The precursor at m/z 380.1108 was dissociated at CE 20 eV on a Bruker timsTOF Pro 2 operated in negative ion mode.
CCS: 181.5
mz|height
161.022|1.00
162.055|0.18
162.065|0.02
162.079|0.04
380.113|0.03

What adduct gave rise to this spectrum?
[M-H]-
Possible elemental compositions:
C16H25ClFNO4S (+1.0 ppm), C19H18F3NO4 (-1.9 ppm), C22H20FNO2S (-4.7 ppm), C16H22ClF2NO5 (+6.9 ppm), C10H24ClN3O10 (+8.0 ppm); 123 CHNOPSFCl formulas within 10 ppm
What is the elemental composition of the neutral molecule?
C19H18F3NO4
Formula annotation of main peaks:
162.055 C9H8NO2-; 161.022 C7H4F3O-
What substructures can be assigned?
lactam; alcohol; benzene ring; trifluoromethyl
Name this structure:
7-{2-hydroxy-3-[2-(trifluoromethyl)phenoxy]propoxy}-1,2,3,4-tetrahydroquinolin-2-one
Connectivity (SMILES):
O=C1CCc2ccc(OCC(O)COc3ccccc3C(F)(F)F)cc2N1
